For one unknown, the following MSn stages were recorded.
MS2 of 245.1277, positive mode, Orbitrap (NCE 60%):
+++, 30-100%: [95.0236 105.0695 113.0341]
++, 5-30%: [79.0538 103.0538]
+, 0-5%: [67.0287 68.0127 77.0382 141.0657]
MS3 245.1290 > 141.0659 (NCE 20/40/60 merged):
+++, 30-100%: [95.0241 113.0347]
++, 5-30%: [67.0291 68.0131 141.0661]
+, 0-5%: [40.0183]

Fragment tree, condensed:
C14H17N2O2+ -(C8H8)-> C6H9N2O2+
1. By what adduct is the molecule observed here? [M+H]+
2. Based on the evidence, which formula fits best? C14H16N2O2
3. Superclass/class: Organoheterocyclic compounds > Azoles > Imidazoles
4. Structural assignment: CCOC(=O)c1cncn1C(C)c1ccccc1
5. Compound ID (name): Etomidate
